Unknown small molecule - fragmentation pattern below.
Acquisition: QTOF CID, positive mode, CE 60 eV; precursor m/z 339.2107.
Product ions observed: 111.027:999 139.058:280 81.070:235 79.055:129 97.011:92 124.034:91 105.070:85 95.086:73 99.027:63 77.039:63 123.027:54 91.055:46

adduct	[M+H]+
precursor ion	C18H31N2O2S+
formula	C18H30N2O2S
rdbe	5
groups	urea, thiophene
smiles	Cc1ccc(CC(C)NC(=O)NC2CCOC(C(C)(C)C)C2)s1
